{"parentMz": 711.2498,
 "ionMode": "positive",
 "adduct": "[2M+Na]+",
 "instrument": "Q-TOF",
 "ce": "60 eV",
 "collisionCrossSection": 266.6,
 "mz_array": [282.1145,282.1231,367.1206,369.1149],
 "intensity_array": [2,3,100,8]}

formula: C17H20N4O2S
